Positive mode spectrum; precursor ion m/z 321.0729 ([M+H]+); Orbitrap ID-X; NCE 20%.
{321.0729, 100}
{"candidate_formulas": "C15H8N6O3 (-0.5 ppm), C17H11F3O3 (-1.3 ppm), C10H17ClF3N2O2P (-3.8 ppm), C14H21ClO2S2 (-4.8 ppm); 45 CHNOPSFCl formulas within 5 ppm", "formula": "C17H11F3O3"}
